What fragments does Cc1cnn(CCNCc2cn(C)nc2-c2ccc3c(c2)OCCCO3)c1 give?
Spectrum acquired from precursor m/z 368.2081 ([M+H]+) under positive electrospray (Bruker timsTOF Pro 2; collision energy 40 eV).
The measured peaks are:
mz: [185.072,188.071,202.080,215.083,215.119,228.090,243.113]
intensity: [5,2,13,5,2,2,100]
Collision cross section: 192.6
